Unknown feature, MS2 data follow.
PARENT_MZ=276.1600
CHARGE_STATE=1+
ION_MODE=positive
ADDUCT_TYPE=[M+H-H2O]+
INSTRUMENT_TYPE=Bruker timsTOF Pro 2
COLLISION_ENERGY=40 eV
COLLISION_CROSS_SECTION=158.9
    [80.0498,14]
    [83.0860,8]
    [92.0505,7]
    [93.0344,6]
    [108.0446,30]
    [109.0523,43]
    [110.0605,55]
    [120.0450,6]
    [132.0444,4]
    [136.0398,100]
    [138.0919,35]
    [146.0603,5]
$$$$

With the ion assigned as [M+H-H2O]+, the free molecule has mass 276.1600 + 17.0033 = 293.1633.
My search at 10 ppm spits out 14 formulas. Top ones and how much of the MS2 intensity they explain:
C9H23N7O2S -0.4 ppm, 95%
C16H23NO4 +2.0 ppm, 100%
C11H24ClN5O2 +4.9 ppm, 82%
Most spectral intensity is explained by C16H23NO4; it sits at +2.0 ppm with RDBE 6.
Subformula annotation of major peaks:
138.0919 C8H12NO+, loss of C8H10O2
136.0398 C7H6NO2+, loss of C9H16O
110.0605 C6H8NO+, loss of C10H14O2
109.0523 C6H7NO+, loss of C10H15O2
108.0446 C6H6NO+, loss of C10H16O2
Fragment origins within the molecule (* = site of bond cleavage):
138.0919 *Nc1ccccc1OCC
136.0398 *Oc1ccccc1NC(*)=O
110.0605 *Nc1ccccc1O*
109.0523 *Nc1ccccc1O*
Assigned: 3-[(2-ethoxyphenyl)carbamoyl]-2,2-diethylpropanoic acid / C16H23NO4 / c1(OCC)ccccc1NC(=O)CC(CC)(CC)C(=O)O
